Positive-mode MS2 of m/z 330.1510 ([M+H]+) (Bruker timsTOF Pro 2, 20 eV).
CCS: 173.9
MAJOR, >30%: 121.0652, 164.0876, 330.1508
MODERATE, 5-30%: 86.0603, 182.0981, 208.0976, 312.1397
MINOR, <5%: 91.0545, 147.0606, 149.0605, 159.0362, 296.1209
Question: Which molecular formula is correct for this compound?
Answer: C19H20FNO3
Question: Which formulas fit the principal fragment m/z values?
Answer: 312.1397 C19H19FNO2+; 208.0976 C11H14NO3+; 182.0981 C10H13FNO+; 164.0876 C10H11FN+; 121.0652 C8H9O+
Question: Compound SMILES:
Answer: COc1ccccc1CC(=O)N1CC(O)CC1c1ccc(F)cc1
Question: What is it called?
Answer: 1-[2-(4-fluorophenyl)-4-hydroxypyrrolidin-1-yl]-2-(2-methoxyphenyl)ethan-1-one
